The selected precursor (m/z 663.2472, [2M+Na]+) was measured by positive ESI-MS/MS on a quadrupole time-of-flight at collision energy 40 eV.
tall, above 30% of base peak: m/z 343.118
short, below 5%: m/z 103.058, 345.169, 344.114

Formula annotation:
C15H17FN4O3
Common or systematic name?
1-(4-fluoro-3-methoxybenzoyl)-3-[(1H-1,2,3-triazol-1-yl)methyl]pyrrolidin-3-ol
Connectivity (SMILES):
COc1cc(C(=O)N2CCC(O)(Cn3ccnn3)C2)ccc1F
